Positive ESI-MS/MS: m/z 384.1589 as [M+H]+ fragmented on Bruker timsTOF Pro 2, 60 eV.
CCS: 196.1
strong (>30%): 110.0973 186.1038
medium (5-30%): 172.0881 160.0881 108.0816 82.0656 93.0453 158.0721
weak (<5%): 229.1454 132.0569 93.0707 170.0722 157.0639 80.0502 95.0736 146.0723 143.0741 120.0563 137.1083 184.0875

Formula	C20H22ClN5O
Smiles	CC(C(=O)Nc1ccc(Cl)cc1)N1CCC(c2nnc3ccccn23)CC1
